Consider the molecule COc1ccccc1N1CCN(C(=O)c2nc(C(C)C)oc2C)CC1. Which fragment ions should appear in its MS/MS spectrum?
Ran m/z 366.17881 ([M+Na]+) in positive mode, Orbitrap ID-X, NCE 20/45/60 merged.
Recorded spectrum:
productMz = np.array([91.05416, 119.08512, 136.07581, 148.11135, 177.10185, 191.11739, 366.17751])
intensity = np.array([0.18, 0.04, 0.02, 0.03, 0.03, 0.09, 1.00])
ann = ["C7H7+", "", "C8H10NO+", "C10H14N+", "C10H13N2O+", "C11H15N2O+", "C19H25N3NaO3+"]
